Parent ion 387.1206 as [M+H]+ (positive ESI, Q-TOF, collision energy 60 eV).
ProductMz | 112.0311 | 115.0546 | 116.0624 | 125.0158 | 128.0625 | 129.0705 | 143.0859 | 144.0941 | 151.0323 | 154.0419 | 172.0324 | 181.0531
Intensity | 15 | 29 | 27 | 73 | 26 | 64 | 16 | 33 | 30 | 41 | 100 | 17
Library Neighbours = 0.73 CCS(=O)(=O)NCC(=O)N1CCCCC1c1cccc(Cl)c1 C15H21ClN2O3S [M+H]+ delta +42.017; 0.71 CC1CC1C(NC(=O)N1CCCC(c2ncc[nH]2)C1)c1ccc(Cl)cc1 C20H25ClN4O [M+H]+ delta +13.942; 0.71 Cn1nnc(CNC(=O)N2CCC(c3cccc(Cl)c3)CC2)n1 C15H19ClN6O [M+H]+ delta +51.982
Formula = C17H18ClF3N4O
Smiles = c1(Cl)cccc(C2CCN(C(=O)Nc3cn(C)nc3C(F)(F)F)CC2)c1
